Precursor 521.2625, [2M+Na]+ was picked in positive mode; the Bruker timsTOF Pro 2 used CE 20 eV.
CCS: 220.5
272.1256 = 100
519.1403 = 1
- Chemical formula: C14H19NO3
- Annotate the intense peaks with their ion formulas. 272.1256 C14H19NNaO3+
